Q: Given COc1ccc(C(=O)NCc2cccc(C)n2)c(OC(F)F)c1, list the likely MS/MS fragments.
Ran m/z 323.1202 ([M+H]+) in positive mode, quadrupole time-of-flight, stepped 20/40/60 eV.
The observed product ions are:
DOMINANT (> 30 %):
201.0361 [C9H7F2O3+], 153.0349 [C8H6FO2+], 323.1208 [C16H17F2N2O3+]
INTERMEDIATE (5–30 %):
110.0164, 95.0293, 77.0386 [C6H5+], 106.0653 [C7H8N+], 97.0450, 151.0394 [C8H7O3+]
MINOR (≤ 5 %):
283.1079 [C16H15N2O3+], 305.1097 [C16H15F2N2O2+], 82.0215, 125.0399 [C7H6FO+], 138.0111 [C7H3FO2+], 75.0233 [C6H3+]
